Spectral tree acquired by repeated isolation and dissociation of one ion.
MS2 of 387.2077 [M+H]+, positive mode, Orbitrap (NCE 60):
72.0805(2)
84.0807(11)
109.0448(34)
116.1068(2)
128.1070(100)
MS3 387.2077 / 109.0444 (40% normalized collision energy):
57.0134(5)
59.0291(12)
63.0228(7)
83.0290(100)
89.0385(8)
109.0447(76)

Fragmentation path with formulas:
C22H28FN2O3+, minus C15H22N2O3 gives C7H6F+
Formula	C22H27FN2O3
Smiles	CC(C)(C(=O)NCc1ccc(OCc2cccc(F)c2)cc1)N1CCOCC1
